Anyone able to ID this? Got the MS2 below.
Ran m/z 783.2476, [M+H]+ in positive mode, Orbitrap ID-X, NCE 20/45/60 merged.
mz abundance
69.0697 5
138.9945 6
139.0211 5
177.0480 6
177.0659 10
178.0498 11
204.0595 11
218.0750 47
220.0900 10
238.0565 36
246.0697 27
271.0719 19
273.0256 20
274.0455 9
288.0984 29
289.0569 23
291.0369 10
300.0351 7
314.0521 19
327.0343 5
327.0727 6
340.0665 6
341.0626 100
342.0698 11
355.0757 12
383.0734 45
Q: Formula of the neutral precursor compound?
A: C39H39ClN8O6S
Q: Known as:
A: PROTAC BET Degrader-10
Q: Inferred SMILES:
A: Cc1sc2c(c1C)C(c1ccc(Cl)cc1)=NC(CC(=O)NCCCCCC(=O)NCc1cccc3c1C(=O)N(C1CCC(=O)NC1=O)C3=O)c1nnc(C)n1-2
